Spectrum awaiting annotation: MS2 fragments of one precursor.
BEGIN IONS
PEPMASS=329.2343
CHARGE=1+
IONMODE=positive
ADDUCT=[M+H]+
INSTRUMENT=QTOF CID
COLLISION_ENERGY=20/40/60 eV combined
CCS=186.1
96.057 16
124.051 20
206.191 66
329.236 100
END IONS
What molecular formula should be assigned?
C19H28N4O
Predicted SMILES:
O=C(CCc1nnc[nH]1)N1CCC2(CC1)C1CC3CC(C1)CC2C3
Q: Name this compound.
1-{spiro[adamantane-2,4'-piperidin]-1'-yl}-3-(4H-1,2,4-triazol-3-yl)propan-1-one
